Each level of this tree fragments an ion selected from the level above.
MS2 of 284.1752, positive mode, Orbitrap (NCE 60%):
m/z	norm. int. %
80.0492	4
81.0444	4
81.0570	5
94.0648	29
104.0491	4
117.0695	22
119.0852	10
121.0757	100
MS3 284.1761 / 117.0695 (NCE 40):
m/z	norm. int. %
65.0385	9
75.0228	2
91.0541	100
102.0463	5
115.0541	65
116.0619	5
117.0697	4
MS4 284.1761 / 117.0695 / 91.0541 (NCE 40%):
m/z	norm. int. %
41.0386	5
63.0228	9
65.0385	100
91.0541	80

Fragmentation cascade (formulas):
C17H22N3O+, minus C8H13N3O gives C9H9+, minus C2H2 gives C7H7+
How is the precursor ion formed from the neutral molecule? [M+H]+
Deduce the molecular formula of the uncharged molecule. C17H21N3O
SMILES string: CCc1cccc(CC(=O)NC2CCCc3cn[nH]c32)c1
